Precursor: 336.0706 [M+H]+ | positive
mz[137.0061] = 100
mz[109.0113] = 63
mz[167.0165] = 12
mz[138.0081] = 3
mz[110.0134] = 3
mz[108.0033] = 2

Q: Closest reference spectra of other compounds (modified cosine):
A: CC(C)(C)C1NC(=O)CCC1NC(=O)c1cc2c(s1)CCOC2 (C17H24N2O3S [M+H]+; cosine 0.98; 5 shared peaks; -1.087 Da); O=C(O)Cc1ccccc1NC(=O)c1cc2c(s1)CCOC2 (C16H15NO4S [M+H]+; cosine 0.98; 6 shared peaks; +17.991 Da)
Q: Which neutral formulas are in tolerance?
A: C16H14FNO4S (+1.7 ppm), C8H18FN3O6S2 (+3.6 ppm), C12H13F3N3O3P (-4.0 ppm), C11H14F5NO3S (+5.6 ppm); 89 CHNOPSFCl formulas within 10 ppm
Q: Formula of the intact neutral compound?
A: C16H14FNO4S
Q: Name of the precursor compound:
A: 2-(2-fluoro-4-{4H,6H,7H-thieno[3,2-c]pyran-2-amido}phenyl)acetic acid
Q: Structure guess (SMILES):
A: O=C(O)Cc1ccc(NC(=O)c2cc3c(s2)CCOC3)cc1F
Q: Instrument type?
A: Bruker timsTOF Pro 2
Q: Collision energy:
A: 60 eV
Q: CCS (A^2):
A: 182.0
